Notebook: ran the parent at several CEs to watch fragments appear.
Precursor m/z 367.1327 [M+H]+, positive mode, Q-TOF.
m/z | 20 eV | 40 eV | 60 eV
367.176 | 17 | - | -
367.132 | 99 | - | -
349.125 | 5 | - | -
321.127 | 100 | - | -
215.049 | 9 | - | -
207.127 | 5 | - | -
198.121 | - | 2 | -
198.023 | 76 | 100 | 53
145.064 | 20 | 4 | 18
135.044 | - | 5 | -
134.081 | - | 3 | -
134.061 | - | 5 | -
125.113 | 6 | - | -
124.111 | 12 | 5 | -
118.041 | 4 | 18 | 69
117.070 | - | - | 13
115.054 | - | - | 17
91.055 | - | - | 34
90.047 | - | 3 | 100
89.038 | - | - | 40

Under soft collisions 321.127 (C16H21N2O3S+) leads; under hard collisions 90.047 (C7H6+) leads.
Write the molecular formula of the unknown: C17H22N2O5S. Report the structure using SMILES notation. NS(=O)(=O)Cc1cccc(C(=O)N2C(C(=O)O)CC3CCCCC32)c1. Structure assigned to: 1-[3-(sulfamoylmethyl)benzoyl]-octahydro-1H-indole-2-carboxylic acid.
